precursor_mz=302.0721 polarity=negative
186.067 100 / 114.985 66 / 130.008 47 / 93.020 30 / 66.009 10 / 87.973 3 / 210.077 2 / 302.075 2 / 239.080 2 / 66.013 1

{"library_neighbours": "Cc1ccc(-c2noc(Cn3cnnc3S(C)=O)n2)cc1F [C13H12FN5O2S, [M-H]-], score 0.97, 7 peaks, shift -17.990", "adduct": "[M-H]-", "formula": "C13H13N5O2S", "smiles": "Cc1cccc(-c2noc(Cn3cnnc3S(C)=O)n2)c1", "instrument": "Bruker timsTOF Pro 2", "collision_energy": "stepped 20/40/60 eV", "ccs": "174.4"}
